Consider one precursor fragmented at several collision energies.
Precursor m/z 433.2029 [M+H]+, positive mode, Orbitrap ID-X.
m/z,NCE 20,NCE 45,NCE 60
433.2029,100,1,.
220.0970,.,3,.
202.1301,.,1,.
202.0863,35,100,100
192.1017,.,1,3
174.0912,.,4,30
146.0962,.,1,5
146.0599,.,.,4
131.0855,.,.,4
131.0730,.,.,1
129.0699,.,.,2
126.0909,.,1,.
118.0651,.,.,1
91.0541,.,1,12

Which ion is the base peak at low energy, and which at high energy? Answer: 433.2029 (C25H26FN4O2+) and 202.0863 (C12H12NO2+), respectively.
Exercise: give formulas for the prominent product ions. 202.0863 C12H12NO2+; 174.0912 C11H12NO+; 91.0541 C7H7+
Which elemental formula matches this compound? C25H25FN4O2
Q: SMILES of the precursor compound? Cc1ccc(C(=O)N2CCCn3nc(-c4ccc(F)cc4)cc3C2)cc1N1CCCC1=O
